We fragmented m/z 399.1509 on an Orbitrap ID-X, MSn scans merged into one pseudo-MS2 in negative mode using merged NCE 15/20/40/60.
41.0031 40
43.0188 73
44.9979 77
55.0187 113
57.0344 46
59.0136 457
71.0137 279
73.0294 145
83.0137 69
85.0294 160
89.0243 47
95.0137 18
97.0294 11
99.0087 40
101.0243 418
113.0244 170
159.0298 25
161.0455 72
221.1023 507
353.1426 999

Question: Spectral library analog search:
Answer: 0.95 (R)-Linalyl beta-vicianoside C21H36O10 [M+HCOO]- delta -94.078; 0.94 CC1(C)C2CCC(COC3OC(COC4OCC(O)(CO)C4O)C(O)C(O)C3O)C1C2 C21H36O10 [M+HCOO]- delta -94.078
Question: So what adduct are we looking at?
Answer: [M+HCOO]-
Question: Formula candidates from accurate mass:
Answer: C14H26O10 (+0.3 ppm), C15H25ClF2N2O3 (+1.5 ppm), C18H27ClN2OS (-1.6 ppm), C15H22N4O6 (-3.5 ppm); 31 CHNOPSFCl formulas within 5 ppm
Question: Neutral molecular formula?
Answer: C14H26O10
Question: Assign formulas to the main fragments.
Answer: 221.1023 C9H17O6-, 101.0243 C4H5O3-, 59.0136 C2H3O2-
Question: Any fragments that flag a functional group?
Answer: 113.0244 = hexuronic-acid or hexose ring fragment; 59.0136 = acetate or sugar cross-ring ion
Question: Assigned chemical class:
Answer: Carbohydrates and carbohydrate conjugates
Question: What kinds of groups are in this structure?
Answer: alcohol, glycoside
Question: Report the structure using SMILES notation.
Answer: CCCOC1OC(CO)C(O)C(O)C1OC1OCC(O)C(O)C1O
